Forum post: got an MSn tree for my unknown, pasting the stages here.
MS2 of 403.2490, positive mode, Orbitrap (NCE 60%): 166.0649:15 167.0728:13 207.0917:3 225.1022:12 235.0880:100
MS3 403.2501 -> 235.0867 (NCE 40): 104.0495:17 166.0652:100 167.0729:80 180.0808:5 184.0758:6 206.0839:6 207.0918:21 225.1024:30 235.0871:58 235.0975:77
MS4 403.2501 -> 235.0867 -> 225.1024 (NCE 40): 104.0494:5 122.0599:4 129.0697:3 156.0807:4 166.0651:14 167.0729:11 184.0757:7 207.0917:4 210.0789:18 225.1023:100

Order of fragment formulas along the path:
C25H31N4O+ -(C10H20N2)-> C15H11N2O+
Question: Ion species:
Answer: [M+H]+
Question: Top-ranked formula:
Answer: C25H30N4O
Question: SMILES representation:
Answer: Cc1nc2cc(C(=O)N3CCCC(C4CCCNC4)C3)ccc2n1-c1ccccc1
